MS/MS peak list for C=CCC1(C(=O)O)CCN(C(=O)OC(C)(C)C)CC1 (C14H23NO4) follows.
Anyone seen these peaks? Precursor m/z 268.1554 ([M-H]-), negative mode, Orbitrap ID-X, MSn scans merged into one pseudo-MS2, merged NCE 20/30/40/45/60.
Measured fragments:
strong (>30%): 268.1553 [C14H22NO4-]
medium (5-30%): 57.0340 [C3H5O-] 73.0653 [C4H9O-] 168.1027 [C9H14NO2-]
